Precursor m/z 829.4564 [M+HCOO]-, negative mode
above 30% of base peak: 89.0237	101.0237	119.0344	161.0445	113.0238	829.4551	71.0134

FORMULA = C41H68O14
RDBE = 8
CLASS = Lipids and lipid-like molecules > Steroids and steroid derivatives > Steroidal glycosides
SMILES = C1(C2(C)CCC(C(C)(C)O)O2)C(O)CC2(C)C3CC(OC4OC(CO)C(O)C(O)C4O)C4C(C)(C)C(OC5OCC(O)C(O)C5O)CCC45CC35CCC12C
NAME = Astragaloside IV
MAIN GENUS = Astragalus
INSTRUMENT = Orbitrap ID-X
COLLISION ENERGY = NCE 20/30/60 merged
